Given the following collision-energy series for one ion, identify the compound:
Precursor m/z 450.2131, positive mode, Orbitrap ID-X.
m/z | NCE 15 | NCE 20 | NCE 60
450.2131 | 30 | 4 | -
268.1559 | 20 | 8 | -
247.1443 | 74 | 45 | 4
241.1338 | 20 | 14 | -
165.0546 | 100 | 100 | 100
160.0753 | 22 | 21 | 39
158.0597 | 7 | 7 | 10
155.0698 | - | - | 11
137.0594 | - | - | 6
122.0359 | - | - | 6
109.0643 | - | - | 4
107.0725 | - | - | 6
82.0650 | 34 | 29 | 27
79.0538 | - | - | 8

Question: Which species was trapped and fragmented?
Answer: [M+H]+
Question: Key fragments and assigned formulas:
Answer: 268.1559 C15H18N5+; 247.1443 C14H19N2O2+; 165.0546 C9H9O3+; 160.0753 C10H10NO+; 158.0597 C10H8NO+; 82.0650 C5H8N+
Question: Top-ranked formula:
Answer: C24H27N5O4
Question: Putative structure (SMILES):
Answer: COc1ccc(C(=O)NC2CCN(C(=O)c3cn(-c4ccccc4C)nn3)CC2)cc1OC
